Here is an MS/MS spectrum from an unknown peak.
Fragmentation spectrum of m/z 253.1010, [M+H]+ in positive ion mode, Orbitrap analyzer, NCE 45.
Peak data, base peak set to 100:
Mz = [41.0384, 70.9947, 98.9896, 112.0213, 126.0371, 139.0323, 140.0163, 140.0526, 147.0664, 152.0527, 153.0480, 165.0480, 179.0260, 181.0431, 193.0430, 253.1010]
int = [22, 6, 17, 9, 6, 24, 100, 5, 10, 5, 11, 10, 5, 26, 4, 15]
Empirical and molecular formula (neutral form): C12H16N2O2S. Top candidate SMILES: Cc1nsc(C)c1C(=O)N(C1CC1)C1COC1.
